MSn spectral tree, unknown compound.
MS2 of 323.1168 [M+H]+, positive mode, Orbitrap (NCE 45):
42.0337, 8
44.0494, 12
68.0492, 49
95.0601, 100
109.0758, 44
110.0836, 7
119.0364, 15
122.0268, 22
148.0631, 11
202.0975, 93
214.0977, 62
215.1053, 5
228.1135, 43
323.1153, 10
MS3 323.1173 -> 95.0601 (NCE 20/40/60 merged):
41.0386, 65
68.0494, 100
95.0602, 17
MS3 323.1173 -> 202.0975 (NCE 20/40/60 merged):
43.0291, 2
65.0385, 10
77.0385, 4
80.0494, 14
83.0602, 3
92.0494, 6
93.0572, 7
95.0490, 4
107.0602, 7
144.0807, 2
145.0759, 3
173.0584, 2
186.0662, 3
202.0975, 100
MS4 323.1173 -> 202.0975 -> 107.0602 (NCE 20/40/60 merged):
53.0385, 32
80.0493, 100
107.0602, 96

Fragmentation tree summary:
C14H19N4O3S+ -(C3H7NO2S)-> C11H12N3O+
1. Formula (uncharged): C14H18N4O3S
2. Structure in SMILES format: CS(=O)(=O)NCCn1nc(C2CC2)n(-c2ccccc2)c1=O
